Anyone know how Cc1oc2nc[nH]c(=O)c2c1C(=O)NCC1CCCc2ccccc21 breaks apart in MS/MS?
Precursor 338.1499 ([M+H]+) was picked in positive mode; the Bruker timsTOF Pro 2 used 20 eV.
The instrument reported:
# Peak m/z | RA
145.1016 | 1.000
338.1502 | 0.775
177.0315 | 0.070
194.0563 | 0.057
176.0459 | 0.047
320.1400 | 0.036
